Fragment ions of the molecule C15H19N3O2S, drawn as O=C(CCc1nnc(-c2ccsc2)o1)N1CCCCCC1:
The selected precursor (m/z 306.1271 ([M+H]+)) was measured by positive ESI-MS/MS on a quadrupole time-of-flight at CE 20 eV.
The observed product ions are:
306.1280 100 C15H20N3O2S+
209.0197 5
207.0231 100 C9H7N2O2S+
100.1126 7 C6H14N+
CCS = 174.2
